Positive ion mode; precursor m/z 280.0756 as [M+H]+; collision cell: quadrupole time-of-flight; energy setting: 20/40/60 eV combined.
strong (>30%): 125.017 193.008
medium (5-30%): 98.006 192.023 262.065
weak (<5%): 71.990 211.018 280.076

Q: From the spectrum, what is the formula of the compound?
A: C12H13N3O3S
Q: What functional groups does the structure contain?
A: amide, alcohol, thiazole, pyrimidine
Q: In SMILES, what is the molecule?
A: n12cc(C)sc1ncc(C(=O)NC(C=C)CO)c2=O
